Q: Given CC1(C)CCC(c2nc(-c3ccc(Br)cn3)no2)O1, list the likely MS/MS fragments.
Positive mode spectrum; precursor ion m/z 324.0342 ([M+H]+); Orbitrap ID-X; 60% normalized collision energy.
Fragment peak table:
strong [over 30%] | 81.070 [C6H9+]
medium [5 to 30%] | 173.955 79.054 [C6H7+]
weak [up to 5%] | 197.966 [C6H5BrN3+] 155.944 [C5H3BrN+] 99.080 [C6H11O+] 71.085 [C5H11+] 53.038 [C4H5+] 43.054 [C3H7+] 41.038 [C3H5+]
